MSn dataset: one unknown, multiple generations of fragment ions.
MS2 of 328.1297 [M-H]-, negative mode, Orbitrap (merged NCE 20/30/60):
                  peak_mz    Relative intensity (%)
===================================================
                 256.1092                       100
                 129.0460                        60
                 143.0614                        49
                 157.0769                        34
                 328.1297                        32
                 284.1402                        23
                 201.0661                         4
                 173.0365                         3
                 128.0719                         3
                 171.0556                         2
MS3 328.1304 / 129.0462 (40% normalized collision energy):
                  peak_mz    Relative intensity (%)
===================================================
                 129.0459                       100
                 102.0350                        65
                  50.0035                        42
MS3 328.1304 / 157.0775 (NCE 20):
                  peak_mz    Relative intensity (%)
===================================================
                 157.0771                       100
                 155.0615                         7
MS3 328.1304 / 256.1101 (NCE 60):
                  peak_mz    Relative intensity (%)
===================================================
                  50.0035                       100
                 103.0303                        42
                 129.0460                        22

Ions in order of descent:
C17H18N3O4-, minus C9H13NO4 gives C8H5N2-
C17H18N3O4-, minus C3H4O2 gives C14H14N3O2-
- What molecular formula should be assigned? C17H19N3O4
- Candidate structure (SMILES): n1ccc2cccnc2c1C(=O)N(CCC(=O)O)C1CCOCC1
